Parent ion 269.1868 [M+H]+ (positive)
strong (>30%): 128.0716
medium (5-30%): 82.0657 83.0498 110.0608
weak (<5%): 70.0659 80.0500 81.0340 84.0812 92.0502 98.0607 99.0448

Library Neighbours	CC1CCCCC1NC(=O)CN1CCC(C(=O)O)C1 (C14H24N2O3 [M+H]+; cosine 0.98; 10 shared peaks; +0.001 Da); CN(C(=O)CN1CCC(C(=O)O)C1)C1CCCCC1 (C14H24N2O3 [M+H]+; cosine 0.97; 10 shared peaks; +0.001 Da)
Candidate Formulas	C7H24N8OS (+0.5 ppm), C14H24N2O3 (+3.1 ppm), C12H21FN6 (-6.2 ppm), C14H24F4 (-7.0 ppm), C7H21FN8O2 (+8.8 ppm); 10 CHNOPSFCl formulas within 10 ppm
Formula	C14H24N2O3
Fragments	128.0716 C6H10NO2+, 110.0608 C6H8NO+, 98.0607 C5H8NO+, 83.0498 C5H7O+, 82.0657 C5H8N+, 70.0659 C4H8N+
Smiles	CC1CCC(NC(=O)CN2CCC(C(=O)O)C2)CC1
Instrument	Bruker timsTOF Pro 2
Collision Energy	60 eV
Ccs	171.9
